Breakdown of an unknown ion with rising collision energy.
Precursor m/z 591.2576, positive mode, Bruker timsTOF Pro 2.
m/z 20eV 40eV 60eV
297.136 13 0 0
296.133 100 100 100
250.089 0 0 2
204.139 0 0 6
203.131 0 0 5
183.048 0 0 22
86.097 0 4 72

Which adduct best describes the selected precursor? [2M+H]+
Main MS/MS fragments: 296.133 C15H22NO3S+; 183.048 C9H11O2S+; 86.097 C5H12N+
Formula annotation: C15H21NO3S
Tentative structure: CCS(=O)(=O)c1cccc(CC(=O)N2CCCCC2)c1
